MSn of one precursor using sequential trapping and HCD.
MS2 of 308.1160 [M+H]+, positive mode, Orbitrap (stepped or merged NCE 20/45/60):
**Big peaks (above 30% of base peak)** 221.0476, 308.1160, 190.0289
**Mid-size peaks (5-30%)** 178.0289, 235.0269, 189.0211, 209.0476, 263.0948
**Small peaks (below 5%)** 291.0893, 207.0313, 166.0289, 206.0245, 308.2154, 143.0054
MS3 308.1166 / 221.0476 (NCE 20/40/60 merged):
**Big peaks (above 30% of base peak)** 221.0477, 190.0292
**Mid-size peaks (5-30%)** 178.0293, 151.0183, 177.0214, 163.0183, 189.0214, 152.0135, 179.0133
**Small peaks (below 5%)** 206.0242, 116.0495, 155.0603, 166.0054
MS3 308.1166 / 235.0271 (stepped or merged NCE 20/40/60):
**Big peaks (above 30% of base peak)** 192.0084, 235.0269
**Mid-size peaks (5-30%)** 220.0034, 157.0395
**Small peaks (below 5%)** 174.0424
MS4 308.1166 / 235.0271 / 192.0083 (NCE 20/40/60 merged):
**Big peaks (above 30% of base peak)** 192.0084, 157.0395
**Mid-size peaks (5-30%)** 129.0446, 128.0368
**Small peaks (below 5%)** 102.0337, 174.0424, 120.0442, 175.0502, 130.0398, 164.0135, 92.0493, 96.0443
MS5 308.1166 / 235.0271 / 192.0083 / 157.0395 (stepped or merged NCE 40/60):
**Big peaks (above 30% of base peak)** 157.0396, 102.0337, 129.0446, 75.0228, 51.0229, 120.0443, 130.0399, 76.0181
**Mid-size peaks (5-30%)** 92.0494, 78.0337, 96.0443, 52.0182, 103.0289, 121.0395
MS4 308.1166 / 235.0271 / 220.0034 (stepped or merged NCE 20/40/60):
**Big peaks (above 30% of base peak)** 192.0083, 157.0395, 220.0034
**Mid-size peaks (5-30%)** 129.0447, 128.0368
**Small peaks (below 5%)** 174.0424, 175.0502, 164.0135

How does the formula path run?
C15H19ClN3O2+, minus C4H9NO gives C11H10ClN2O+
- Proposed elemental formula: C15H18ClN3O2
- Which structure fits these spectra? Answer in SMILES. C(Nc1c(Cl)cnc2ccc(OC)cc12)C(C)(C)C(N)=O
- Identity: 3-[(3-chloro-6-methoxyquinolin-4-yl)amino]-2,2-dimethylpropanamide
